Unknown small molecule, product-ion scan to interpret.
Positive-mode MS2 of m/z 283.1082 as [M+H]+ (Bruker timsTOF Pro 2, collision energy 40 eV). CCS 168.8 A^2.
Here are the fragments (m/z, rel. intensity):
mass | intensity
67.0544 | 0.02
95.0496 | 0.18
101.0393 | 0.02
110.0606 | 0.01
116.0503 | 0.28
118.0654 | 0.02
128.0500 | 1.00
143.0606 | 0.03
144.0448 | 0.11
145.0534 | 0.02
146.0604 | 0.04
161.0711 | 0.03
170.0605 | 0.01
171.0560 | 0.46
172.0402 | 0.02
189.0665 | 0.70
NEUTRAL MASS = 282.1004
PRECURSOR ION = C16H15N2O3+
FRAGMENTS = 189.0665 C10H9N2O2+; 171.0560 C10H7N2O+; 128.0500 C9H6N+; 116.0503 C8H6N+; 95.0496 C6H7O+
FORMULA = C16H14N2O3
RDBE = 11
GROUPS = amide; phenol; benzene ring; pyridine; furan
SMILES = CC(NC(=O)c1cc(O)nc2ccccc12)c1ccco1
